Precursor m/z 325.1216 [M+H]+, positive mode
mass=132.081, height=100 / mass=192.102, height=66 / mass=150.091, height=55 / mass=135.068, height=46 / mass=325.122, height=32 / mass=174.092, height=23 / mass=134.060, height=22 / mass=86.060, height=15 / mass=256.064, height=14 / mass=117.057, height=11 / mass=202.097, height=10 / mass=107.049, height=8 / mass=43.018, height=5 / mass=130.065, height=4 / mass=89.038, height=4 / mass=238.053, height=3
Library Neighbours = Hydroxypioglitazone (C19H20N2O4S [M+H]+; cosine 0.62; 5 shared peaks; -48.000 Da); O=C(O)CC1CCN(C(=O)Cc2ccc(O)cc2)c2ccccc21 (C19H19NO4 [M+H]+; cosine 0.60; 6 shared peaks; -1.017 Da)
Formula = C15H20N2O4S
Groups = amide, sulfonamide, benzene ring, morpholine
Name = 1-[5-METHYL-6-(MORPHOLINE-4-SULFONYL)-2,3-DIHYDRO-1H-INDOL-1-YL]ETHAN-1-ONE
Smiles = CC(=O)N1CCc2cc(C)c(S(=O)(=O)N3CCOCC3)cc21
Instrument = Orbitrap ID-X, MSn scans merged into one pseudo-MS2
Collision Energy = NCE 20/30/40/60 merged
